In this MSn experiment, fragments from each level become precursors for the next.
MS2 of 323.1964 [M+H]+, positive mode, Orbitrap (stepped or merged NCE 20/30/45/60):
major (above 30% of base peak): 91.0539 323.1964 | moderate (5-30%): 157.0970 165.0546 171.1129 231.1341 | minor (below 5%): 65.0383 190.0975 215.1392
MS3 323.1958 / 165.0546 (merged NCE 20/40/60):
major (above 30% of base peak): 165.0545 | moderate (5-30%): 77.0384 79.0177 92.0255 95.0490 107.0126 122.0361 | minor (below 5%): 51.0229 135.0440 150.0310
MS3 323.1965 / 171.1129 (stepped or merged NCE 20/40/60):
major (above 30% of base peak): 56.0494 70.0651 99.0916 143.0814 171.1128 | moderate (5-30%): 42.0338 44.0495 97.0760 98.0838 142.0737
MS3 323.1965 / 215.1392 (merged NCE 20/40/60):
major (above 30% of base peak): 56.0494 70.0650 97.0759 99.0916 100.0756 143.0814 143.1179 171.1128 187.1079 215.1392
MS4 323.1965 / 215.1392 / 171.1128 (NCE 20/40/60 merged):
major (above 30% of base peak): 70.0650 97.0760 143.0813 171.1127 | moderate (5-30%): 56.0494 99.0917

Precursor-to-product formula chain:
C17H27N2O4+, minus C9H12O2 gives C8H15N2O2+
C17H27N2O4+, minus C7H8O gives C10H19N2O3+, minus C2H4O gives C8H15N2O2+
Q: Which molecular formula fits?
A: C17H26N2O4
Q: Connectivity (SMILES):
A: O(Cc1ccccc1)CC(O)CN1CCN(C(=O)OCC)CC1
